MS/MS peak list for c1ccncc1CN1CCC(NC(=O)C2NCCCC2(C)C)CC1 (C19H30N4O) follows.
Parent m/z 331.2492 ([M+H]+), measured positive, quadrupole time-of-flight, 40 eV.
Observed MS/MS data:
82.065 24 C5H8N+
84.081 43 C5H10N+
94.065 56 C6H8N+
97.089 25 C6H11N+
112.112 999 C7H14N+
157.134 31 C8H17N2O+
175.123 104 C11H15N2+
192.150 50 C11H18N3+
CCS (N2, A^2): 180.8
